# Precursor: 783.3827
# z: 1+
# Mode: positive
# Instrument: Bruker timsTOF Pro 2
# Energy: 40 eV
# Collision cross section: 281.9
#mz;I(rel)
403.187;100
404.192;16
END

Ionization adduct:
[2M+Na]+
Which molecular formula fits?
C20H24N6O2
